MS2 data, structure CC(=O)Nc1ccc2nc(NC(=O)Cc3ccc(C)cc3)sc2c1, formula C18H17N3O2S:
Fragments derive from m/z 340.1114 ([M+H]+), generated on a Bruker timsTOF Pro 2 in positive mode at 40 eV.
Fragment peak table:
105.0703	280 (C8H9+)
133.0639	25 (C9H9O+)
165.0364	25
166.0436	212 (C7H8N3S+)
167.0277	75
208.0544	1000 (C9H10N3OS+)
210.0513	64
Collision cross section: 185.7
